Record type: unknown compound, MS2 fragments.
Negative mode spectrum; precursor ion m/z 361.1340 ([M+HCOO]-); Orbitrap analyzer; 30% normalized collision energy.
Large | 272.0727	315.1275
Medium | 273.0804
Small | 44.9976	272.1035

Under [M+HCOO]-, neutral M equals 361.1340 - 44.9982 = 316.1358 Da.
Within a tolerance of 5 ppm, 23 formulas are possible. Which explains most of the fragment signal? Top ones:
C16H20N4OS 0.0 ppm, 100%
C8H24N6O3S2 +2.1 ppm, 100%
C15H24O5S +4.3 ppm, 99%
C9H17FN10S +4.9 ppm, 100%
Tie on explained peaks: C16H20N4OS vs C8H24N6O3S2. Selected C16H20N4OS at 0.0 ppm, RDBE 9.
Fragment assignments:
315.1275 C16H19N4OS-, loss of formic acid from the adduct (CH2O2)
273.0804 C13H13N4OS-, loss of C4H8O2
Assign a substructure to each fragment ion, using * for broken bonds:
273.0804 *Sc1nnc(-c2c[nH]c3ccccc23)n1CCOC
Note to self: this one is [nH]1cc(-c2nnc(SC(C)C)n2CCOC)c2ccccc12, C16H20N4OS.
